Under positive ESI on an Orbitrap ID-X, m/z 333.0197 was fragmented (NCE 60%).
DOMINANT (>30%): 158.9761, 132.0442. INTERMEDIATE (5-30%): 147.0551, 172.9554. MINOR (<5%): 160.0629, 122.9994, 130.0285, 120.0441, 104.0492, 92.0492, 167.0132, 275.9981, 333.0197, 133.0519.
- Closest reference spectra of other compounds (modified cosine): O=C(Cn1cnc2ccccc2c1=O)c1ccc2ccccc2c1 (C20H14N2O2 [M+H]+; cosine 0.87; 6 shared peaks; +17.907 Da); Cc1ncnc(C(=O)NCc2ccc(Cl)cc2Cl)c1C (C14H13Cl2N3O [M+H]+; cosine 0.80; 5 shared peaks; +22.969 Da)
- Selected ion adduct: [M+H]+
- neutral_monoisotopic_mass: 332.0119
- What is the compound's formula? C16H10Cl2N2O2
- Unsaturation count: 12
- Functional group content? ketone; benzene ring; pyrimidine; aryl chloride
- Proposed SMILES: O=C(Cn1cnc2ccccc2c1=O)c1ccc(Cl)c(Cl)c1
- Name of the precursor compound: 3-[2-(3,4-dichlorophenyl)-2-oxoethyl]-4(3H)-quinazolinone
